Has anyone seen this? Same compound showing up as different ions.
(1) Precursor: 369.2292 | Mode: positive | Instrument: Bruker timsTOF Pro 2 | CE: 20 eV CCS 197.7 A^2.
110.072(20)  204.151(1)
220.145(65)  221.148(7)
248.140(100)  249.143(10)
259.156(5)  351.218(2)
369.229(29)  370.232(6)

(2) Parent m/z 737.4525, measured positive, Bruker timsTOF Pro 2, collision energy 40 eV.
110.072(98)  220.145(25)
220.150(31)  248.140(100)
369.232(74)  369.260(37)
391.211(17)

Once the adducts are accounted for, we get 368.2219 from 369.2292 as [M+H]+, 368.2226 from 737.4525 as [2M+H]+.
Formula	C21H28N4O2
Fragments	from the [M+H]+ precursor, 259.156 C14H19N4O+, 248.140 C13H18N3O2+, 220.145 C12H18N3O+, 110.072 C5H8N3+
Smiles	Cc1ccc(CNC(=O)C(Cc2c[nH]cn2)NC(=O)C2CCCCC2)cc1
